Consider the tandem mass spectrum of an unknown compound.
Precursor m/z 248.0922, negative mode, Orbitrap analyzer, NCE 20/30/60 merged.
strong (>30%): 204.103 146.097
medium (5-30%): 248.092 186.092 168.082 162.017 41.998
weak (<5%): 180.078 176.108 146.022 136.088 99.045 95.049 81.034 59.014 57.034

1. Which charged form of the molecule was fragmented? [M-H]-
2. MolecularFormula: C13H15NO4
3. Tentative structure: CC1OCC(=O)N(Cc2ccccc2)C1C(=O)O
